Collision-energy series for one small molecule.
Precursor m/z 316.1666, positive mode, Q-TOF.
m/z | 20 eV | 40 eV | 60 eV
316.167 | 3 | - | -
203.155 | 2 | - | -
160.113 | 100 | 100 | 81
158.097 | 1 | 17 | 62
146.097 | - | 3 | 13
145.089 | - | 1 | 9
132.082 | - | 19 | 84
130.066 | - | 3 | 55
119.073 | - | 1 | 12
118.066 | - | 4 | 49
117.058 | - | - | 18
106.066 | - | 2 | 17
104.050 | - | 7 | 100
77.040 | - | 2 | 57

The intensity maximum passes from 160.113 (C11H14N+) at low energy to 104.050 (C7H6N+) at high energy.
Ionized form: [M+H]+. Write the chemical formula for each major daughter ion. 160.113 C11H14N+, 158.097 C11H12N+, 146.097 C10H12N+, 132.082 C9H10N+, 130.066 C9H8N+, 118.066 C8H8N+, 117.058 C8H7N+, 106.066 C7H8N+. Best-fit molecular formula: C17H21N3O3. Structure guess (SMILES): CN(Cc1nc(C(=O)O)co1)C1CCCN(c2ccccc2)C1.
